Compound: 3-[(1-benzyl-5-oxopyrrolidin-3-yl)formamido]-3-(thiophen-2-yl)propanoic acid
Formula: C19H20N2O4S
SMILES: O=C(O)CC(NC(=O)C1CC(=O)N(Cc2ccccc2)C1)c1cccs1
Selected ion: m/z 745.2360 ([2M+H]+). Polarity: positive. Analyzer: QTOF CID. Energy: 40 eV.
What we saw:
  Peak m/z  intensity
   91.0549        155
  113.0061         50
  120.0811         21
  155.0172        250
  219.1137       1000
  245.0640         63
  245.1297         24
  289.1187         43
